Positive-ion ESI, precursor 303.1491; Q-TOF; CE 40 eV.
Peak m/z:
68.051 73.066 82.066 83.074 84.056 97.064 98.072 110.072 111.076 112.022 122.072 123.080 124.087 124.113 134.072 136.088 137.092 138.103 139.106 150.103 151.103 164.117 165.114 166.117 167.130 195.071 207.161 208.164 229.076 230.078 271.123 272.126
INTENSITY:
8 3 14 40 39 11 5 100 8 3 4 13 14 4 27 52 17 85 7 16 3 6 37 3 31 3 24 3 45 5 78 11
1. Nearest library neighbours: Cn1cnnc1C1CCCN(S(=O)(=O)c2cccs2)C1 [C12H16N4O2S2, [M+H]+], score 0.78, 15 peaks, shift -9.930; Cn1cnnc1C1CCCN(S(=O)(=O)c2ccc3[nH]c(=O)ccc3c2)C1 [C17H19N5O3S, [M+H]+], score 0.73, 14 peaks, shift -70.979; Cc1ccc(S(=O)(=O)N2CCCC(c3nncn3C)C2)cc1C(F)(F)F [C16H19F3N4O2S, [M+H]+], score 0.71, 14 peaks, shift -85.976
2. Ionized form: [M+H]+
3. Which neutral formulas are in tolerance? C10H16F2N8O (+1.0 ppm), C12H22N4O3S (+1.9 ppm), C14H23ClN2O3 (+7.0 ppm); 31 CHNOPSFCl formulas within 10 ppm
4. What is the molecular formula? C12H22N4O3S
5. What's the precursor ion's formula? C12H23N4O3S+
6. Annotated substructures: methoxy; sulfonamide; piperidine
7. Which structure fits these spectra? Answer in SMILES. COC(C)CS(=O)(=O)N1CCCC(c2nncn2C)C1
